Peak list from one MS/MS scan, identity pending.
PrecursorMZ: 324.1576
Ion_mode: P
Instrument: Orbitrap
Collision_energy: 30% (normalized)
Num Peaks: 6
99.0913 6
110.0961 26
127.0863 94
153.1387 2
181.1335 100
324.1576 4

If [M+H]+ is correct, the neutral compound is 324.1576 - 1.0073 = 323.1503 Da.
Accurate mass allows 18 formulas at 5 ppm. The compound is C15H22ClN5O (-3.0 ppm, 7 rings plus double bonds).
Fragment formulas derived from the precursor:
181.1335 C10H17N2O+, loss of C5H6ClN3
127.0863 C6H11N2O+, loss of C9H12ClN3
110.0961 C7H12N+, loss of C8H11ClN4O
99.0913 C5H11N2+, loss of C10H12ClN3O
Proposed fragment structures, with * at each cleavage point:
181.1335 *C1CCN(C2CCN(C)C2=O)CC1
On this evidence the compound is 3-{4-[(5-chloropyrimidin-2-yl)(methyl)amino]piperidin-1-yl}-1-methylpyrrolidin-2-one (C15H22ClN5O), SMILES CN1CCC(N2CCC(N(C)c3ncc(Cl)cn3)CC2)C1=O.
Some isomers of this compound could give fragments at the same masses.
